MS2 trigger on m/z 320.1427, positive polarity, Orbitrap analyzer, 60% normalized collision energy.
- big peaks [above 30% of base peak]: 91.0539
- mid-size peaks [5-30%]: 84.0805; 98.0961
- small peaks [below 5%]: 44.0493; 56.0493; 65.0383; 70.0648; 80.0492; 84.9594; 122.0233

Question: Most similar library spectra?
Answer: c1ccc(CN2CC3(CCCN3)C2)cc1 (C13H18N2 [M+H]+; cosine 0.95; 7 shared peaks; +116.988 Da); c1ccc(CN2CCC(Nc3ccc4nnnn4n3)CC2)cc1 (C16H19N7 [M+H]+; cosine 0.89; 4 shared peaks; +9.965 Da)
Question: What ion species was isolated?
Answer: [M+H]+
Question: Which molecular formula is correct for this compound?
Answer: C16H21N3O2S
Question: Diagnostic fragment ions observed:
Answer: 91.0539 = benzyl/tropylium, 84.0805 = tetrahydropyridinium (piperidine type)
Question: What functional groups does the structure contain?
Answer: sulfonamide; benzene ring; piperidine; pyrazole
Question: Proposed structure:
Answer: CC1CCCN(S(=O)(=O)c2cnn(Cc3ccccc3)c2)C1
